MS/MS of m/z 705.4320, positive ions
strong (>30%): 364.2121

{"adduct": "[2M+Na]+", "formula": "C19H27N5O", "instrument": "Bruker timsTOF Pro 2", "collision_energy": "stepped 20/40/60 eV", "ccs": "286.4"}
